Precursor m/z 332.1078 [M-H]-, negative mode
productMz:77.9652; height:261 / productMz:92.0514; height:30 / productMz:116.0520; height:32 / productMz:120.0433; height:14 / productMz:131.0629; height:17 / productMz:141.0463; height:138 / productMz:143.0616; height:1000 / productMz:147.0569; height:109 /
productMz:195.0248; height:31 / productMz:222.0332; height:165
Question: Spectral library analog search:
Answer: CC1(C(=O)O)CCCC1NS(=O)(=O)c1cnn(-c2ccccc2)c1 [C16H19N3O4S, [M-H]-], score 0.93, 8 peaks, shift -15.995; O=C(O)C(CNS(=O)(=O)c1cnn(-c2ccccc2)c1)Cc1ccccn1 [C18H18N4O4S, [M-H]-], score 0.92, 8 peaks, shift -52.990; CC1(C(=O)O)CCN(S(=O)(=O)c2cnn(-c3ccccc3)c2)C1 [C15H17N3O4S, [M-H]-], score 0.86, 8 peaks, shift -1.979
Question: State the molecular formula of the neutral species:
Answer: C16H19N3O3S
Question: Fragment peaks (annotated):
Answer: 222.0332 C9H8N3O2S-; 143.0616 C9H7N2-; 141.0463 C9H5N2-; 77.9652 NO2S-
Question: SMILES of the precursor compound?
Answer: C1(NS(=O)(=O)c2cnn(-c3ccccc3)c2)CC(O)C12CCC2
Question: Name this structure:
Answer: N-{3-hydroxyspiro[3.3]heptan-1-yl}-1-phenyl-1H-pyrazole-4-sulfonamide
Question: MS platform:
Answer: Bruker timsTOF Pro 2
Question: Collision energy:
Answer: 40 eV
Question: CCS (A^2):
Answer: 185.7
